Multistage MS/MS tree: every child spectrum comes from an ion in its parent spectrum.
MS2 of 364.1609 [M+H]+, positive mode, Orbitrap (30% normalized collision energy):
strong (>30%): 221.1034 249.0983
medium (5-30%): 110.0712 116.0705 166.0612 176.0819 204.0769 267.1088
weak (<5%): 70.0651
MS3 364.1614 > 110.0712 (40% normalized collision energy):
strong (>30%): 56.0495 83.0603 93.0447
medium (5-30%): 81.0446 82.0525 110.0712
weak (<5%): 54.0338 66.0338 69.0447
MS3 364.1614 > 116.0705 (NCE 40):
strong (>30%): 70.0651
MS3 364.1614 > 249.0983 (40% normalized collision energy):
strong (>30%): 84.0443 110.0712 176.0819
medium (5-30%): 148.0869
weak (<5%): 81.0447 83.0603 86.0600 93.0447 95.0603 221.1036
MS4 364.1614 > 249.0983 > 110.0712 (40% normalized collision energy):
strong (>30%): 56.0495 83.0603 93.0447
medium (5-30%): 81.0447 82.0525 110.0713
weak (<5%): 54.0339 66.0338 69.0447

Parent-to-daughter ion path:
C16H22N5O5+ -(C11H14N2O5)-> C5H8N3+
C16H22N5O5+ -(C11H12N4O3)-> C5H10NO2+
C16H22N5O5+ -(C5H9NO2)-> C11H13N4O3+ -(C6H5NO3)-> C5H8N3+
Q: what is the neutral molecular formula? C16H21N5O5
Identity: Pglu-his-pro
Structure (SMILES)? N1C(=O)CCC1C(=O)NC(Cc1cnc[nH]1)C(=O)N1CCCC1C(=O)O
